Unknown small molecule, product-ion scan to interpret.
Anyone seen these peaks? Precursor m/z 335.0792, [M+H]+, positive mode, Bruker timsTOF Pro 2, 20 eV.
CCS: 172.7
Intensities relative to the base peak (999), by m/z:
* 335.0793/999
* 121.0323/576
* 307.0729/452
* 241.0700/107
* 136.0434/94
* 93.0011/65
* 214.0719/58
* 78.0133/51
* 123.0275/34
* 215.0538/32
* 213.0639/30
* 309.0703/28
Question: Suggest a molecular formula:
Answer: C12H13F3N4O2S
Question: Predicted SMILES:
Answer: CCS(=O)(=O)CCn1nnc(-c2cccc(C(F)(F)F)c2)n1
